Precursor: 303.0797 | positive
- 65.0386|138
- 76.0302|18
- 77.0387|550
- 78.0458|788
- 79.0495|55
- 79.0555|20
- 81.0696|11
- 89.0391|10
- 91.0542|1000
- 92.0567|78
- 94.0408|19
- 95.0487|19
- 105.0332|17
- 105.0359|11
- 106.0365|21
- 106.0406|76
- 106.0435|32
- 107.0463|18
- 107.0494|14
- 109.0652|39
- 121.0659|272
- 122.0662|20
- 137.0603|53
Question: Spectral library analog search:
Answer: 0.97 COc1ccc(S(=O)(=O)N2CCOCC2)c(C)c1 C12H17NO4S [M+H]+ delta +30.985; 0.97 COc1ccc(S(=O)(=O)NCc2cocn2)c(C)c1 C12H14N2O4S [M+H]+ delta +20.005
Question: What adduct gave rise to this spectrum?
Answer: [M+H]+
Question: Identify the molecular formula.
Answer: C15H14N2O3S
Question: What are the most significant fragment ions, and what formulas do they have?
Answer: 121.0659 C8H9O+; 106.0406 C7H6O+; 91.0542 C7H7+; 78.0458 C6H6+; 77.0387 C6H5+
Question: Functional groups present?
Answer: methoxy, benzene ring, imidazole
Question: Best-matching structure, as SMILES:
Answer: COc1ccc(S(=O)(=O)n2cnc3ccccc32)c(C)c1
Question: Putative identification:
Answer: 1-(4-methoxy-2-methylbenzenesulfonyl)-1H-1,3-benzodiazole
Question: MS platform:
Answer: Bruker timsTOF Pro 2
Question: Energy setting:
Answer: 60 eV
Question: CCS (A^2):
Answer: 163.6
